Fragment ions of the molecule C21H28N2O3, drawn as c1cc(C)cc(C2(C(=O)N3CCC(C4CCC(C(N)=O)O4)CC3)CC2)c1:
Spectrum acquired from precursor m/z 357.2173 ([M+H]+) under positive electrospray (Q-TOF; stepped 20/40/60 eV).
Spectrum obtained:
91.055	25	C7H7+
105.070	5	C8H9+
115.055	9	C9H7+
116.063	15	C9H8+
129.071	8	C10H9+
131.086	100	C10H11+
159.081	13	C11H11O+
181.134	3	C10H17N2O+
197.129	3	C10H17N2O2+
199.145	2	C10H19N2O2+
329.223	10	C20H29N2O2+
357.218	90	C21H29N2O3+
CCS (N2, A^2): 182.7
